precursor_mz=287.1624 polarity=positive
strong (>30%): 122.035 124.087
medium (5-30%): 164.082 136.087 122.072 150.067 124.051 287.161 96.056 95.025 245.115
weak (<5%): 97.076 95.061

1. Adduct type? [M+H]+
2. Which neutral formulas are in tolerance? C14H18N6O (+3.2 ppm), C8H20F2N6O3 (-4.8 ppm), C19H20F2 (+6.3 ppm), C9H18F4N6 (+7.7 ppm), C13H25F3OS (-9.4 ppm); 19 CHNOPSFCl formulas within 10 ppm
3. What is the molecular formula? C14H18N6O
4. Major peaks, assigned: 164.082 C8H10N3O+; 150.067 C7H8N3O+; 136.087 C7H10N3+; 124.087 C6H10N3+; 124.051 C5H6N3O+; 122.072 C6H8N3+; 122.035 C5H4N3O+; 96.056 C4H6N3+
5. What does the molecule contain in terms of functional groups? amide; pyrazole
6. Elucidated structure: c12n[nH]cc1N(C(=O)c1cnn3c1NCC(C)C3)CCC2
7. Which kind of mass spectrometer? Bruker timsTOF Pro 2
8. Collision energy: 40 eV
9. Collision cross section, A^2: 169.5
